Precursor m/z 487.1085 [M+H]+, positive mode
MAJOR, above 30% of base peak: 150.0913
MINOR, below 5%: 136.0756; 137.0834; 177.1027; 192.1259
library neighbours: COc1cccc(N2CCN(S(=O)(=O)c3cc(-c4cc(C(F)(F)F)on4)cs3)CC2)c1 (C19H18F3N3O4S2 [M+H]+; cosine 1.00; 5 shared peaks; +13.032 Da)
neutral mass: 486.1007
formula: C20H21F3N4O3S2
precursor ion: C20H22F3N4O3S2+
smiles: COc1cccc(N2CCN(S(=O)(=O)c3cc(-c4cc(C(F)(F)F)[nH]n4)sc3C)CC2)c1
name: 1-(3-METHOXYPHENYL)-4-({2-METHYL-5-[5-(TRIFLUOROMETHYL)-1H-PYRAZOL-3-YL]THIOPHEN-3-YL}SULFONYL)PIPERAZINE
instrument: Orbitrap ID-X
collision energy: NCE 60
